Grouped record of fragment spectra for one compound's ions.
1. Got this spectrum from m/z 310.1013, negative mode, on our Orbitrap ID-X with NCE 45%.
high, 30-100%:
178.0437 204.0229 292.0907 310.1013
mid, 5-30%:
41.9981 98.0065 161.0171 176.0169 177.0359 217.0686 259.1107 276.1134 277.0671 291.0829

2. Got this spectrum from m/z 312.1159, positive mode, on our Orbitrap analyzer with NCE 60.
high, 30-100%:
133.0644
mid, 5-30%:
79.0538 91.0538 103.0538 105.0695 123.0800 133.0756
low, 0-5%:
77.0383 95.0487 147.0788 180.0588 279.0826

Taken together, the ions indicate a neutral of 311.1086 from 310.1013 as [M-H]-, 311.1086 from 312.1159 as [M+H]+.
Which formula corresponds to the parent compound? C17H17N3OS. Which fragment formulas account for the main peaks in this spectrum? from the [M+H]+ precursor, 133.0644 C9H9O+, 105.0695 C8H9+, 103.0538 C8H7+, 91.0538 C7H7+, 79.0538 C6H7+. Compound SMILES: CCc1ccc(C(=O)Nc2cc(-c3ccn[nH]3)sc2C)cc1. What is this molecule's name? 4-ETHYL-N-[2-METHYL-5-(1H-PYRAZOL-5-YL)THIOPHEN-3-YL]BENZAMIDE.
